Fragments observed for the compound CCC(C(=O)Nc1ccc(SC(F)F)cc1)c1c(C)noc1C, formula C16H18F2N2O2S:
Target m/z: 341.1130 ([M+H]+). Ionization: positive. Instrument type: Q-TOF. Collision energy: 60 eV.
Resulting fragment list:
s (> 30 %): m/z 124.0221,136.0221
m (5–30 %): m/z 96.0813,97.0111,79.0552,80.0503,174.0188,81.0581,77.0395,82.0656,94.0654,81.0707
w (≤ 5 %): m/z 95.0738,138.0917,124.0766,110.0604
CCS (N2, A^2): 179.8
